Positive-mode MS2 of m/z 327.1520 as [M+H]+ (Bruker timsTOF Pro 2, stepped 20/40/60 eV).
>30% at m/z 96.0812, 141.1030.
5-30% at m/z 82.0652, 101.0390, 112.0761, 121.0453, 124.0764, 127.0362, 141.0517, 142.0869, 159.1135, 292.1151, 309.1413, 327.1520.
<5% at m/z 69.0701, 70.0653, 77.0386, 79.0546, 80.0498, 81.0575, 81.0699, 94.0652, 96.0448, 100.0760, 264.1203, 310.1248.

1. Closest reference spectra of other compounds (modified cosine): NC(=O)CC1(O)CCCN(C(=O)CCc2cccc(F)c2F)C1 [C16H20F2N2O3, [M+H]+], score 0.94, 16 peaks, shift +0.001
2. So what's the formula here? C16H20F2N2O3
3. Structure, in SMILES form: C(CC(=O)N1CCCC(O)(CC(N)=O)C1)c1ccc(F)cc1F
